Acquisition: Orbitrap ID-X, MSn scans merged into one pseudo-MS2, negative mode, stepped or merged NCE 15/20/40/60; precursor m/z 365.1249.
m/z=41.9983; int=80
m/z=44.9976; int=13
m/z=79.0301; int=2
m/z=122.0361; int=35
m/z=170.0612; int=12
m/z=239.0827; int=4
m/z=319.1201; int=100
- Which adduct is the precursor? [M+HCOO]-
- Formula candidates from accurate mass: C9H22ClFN4O5 (+1.3 ppm), C18H16N4O2 (-2.0 ppm), C11H13FN10O (+2.9 ppm), C11H21FN6S2 (+4.3 ppm); 26 CHNOPSFCl formulas within 5 ppm
- Which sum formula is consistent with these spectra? C18H16N4O2
- Fragment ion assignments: 319.1201 C18H15N4O2-; 239.0827 C14H11N2O2-; 170.0612 C11H8NO-; 122.0361 C5H4N3O-; 41.9983 CNO-
- Which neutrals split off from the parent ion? CH2O2 (formic acid from the adduct) to 319.1201
- functional_groups: amide, benzene ring
- SMILES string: n1ccncc1C(=O)NCCNC(=O)c1ccc2ccccc2c1
